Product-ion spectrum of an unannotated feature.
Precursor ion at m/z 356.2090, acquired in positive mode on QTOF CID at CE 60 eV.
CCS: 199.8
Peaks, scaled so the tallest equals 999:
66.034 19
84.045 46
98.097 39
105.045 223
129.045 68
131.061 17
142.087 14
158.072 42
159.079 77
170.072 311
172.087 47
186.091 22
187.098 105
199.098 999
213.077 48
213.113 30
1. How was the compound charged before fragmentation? [M+H]+
2. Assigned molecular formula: C19H25N5O2
3. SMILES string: Cc1cc(NCCC(=O)N2CC(C)OC(C)C2)nc(-c2ccncc2)n1
4. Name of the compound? 1-(2,6-dimethylmorpholin-4-yl)-3-{[6-methyl-2-(pyridin-4-yl)pyrimidin-4-yl]amino}propan-1-one
